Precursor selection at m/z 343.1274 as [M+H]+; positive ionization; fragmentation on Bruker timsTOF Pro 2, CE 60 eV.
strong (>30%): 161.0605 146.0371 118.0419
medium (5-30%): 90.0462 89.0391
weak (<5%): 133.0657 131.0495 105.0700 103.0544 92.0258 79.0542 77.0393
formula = C16H17F3N2O3
smiles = COc1ccc2oc(CN3CC(C(N)=O)C(C(F)(F)F)C3)cc2c1
